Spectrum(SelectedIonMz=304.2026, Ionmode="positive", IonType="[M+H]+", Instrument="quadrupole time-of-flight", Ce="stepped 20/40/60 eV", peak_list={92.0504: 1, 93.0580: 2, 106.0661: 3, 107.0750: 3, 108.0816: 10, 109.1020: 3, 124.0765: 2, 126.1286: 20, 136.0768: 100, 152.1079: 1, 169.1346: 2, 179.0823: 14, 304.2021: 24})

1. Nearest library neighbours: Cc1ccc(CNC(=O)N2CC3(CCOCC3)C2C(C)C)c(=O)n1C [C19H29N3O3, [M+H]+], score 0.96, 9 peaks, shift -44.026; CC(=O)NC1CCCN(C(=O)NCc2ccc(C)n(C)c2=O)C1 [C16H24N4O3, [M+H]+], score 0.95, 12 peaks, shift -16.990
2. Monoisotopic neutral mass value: 303.1947
3. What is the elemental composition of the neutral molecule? C17H25N3O2
4. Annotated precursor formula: C17H26N3O2+
5. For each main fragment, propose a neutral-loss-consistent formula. 179.0823 C9H11N2O2+, 136.0768 C8H10NO+, 126.1286 C8H16N+, 108.0816 C7H10N+
6. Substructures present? urea; pyridine; piperidine
7. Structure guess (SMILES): C1C2CCCC(C2)CN1C(=O)NCc1ccc(C)n(C)c1=O
